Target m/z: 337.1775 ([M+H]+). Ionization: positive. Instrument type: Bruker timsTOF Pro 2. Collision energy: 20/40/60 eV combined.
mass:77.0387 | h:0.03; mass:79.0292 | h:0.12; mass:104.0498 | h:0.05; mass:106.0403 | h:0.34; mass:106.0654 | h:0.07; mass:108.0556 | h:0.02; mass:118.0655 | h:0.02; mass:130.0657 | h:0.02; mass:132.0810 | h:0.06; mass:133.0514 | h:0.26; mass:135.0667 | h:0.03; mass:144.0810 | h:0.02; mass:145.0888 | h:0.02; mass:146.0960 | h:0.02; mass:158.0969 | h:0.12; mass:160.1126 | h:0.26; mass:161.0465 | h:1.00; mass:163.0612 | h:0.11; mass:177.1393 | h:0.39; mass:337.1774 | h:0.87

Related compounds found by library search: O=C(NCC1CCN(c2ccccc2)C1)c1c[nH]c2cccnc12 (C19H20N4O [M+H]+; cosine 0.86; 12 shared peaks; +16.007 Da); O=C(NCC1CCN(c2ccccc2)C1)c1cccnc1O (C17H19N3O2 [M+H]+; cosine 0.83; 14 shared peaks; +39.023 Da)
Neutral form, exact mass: 336.1699
So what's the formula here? C18H20N6O
What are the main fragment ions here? 177.1393 C11H17N2+; 163.0612 C7H7N4O+; 161.0465 C7H5N4O+; 160.1126 C11H14N+; 158.0969 C11H12N+; 133.0514 C6H5N4+; 132.0810 C9H10N+; 106.0654 C7H8N+
Deduced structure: n1cccn2nc(CC(=O)NCC3CCN(c4ccccc4)C3)nc12
Which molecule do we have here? N-[(1-phenylpyrrolidin-3-yl)methyl]-2-{[1,2,4]triazolo[1,5-a]pyrimidin-2-yl}acetamide
